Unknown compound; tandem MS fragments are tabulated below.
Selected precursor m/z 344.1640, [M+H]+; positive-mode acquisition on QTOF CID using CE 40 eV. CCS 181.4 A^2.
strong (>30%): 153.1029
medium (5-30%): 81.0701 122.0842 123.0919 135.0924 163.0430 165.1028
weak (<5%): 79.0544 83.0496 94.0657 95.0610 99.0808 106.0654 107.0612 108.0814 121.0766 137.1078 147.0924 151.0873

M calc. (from [M+H]+): 344.1640 - 1.0073 = 343.1567 Da
Formula: C15H25N3O4S, +0.4 ppm, RDBE 5 (one of 50 candidates at 10 ppm).
Taking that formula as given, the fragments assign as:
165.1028 C9H13N2O+, loss of C6H13NO3S
163.0430 C6H11O3S+, loss of C9H15N3O
153.1029 C8H13N2O+, loss of C7H13NO3S
135.0924 C8H11N2+, loss of C7H15NO4S
123.0919 C7H11N2+, loss of C8H15NO4S
Fragment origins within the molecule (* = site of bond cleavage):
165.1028 *CC1CCOC1c1ccnn1C
163.0430 *S(=O)(=O)CC1CCOCC1
153.1029 *C1CCOC1c1ccnn1C
All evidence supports C15H25N3O4S with the connectivity Cn1nccc1C1OCCC1CNS(=O)(=O)CC1CCOCC1.
Because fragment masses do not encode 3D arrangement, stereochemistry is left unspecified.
